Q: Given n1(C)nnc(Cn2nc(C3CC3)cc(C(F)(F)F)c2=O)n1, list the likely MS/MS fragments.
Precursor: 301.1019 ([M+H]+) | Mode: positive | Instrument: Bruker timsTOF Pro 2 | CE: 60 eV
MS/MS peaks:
strong (>30%): 169.022 [C7H3F2N2O+] 127.036 189.028 [C7H4F3N2O+] 229.059 168.026 [C8H4F2NO+] 140.032 119.025 183.037 [C8H5F2N2O+]
CCS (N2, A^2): 162.5
